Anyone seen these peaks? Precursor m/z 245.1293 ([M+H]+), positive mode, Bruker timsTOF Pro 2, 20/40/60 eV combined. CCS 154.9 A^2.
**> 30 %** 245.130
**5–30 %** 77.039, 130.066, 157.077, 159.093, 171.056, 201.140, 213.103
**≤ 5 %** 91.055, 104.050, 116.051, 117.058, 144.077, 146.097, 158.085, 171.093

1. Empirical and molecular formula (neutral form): C14H16N2O2
2. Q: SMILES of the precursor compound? CCCc1c(C(=O)OC)cnn1-c1ccccc1
